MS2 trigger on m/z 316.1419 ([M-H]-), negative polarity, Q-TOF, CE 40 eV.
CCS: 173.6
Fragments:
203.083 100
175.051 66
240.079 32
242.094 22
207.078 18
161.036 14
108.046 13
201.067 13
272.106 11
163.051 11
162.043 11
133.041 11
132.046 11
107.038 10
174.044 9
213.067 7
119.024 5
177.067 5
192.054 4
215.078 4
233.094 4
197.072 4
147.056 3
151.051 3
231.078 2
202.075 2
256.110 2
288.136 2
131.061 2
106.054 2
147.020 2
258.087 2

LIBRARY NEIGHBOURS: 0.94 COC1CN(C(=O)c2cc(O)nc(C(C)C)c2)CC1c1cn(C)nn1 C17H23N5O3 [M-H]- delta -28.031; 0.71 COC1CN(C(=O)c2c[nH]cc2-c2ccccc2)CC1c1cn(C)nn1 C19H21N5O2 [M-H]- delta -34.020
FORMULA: C15H19N5O3
PRECURSOR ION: C15H18N5O3-
FRAGMENTS: 207.078 C10H11N2O3-; 203.083 C11H11N2O2-; 175.051 C9H7N2O2-
GROUPS: amide, methoxy, pyridine, pyrrolidine
SMILES: COC1CN(C(=O)c2cc(C)nc(O)c2)CC1c1cn(C)nn1
